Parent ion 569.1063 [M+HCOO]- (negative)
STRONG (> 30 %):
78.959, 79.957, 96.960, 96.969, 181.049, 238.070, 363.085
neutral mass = 524.1074
formula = C23H20ClF3N4O5
smiles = Cn1c(=O)n(CCCO)c(=O)c2c1nc(Oc1cccc(OC(F)(F)F)c1)n2Cc1ccc(Cl)cc1
instrument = Orbitrap ID-X, MSn scans merged into one pseudo-MS2
collision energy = NCE 15/20/40/60 merged
